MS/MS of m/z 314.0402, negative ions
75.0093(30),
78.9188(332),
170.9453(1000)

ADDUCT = [M-H]-
FORMULA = C13H18BrNO3
FRAGMENTS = 170.9453 C6H4BrO-; 78.9188 Br-
RDBE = 5
SMILES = CCC(C)(CO)NC(=O)COc1ccc(Br)cc1
NAME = 2-(4-bromophenoxy)-N-(1-hydroxy-2-methylbutan-2-yl)acetamide
INSTRUMENT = Bruker timsTOF Pro 2
COLLISION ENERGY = 40 eV
CCS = 165.4
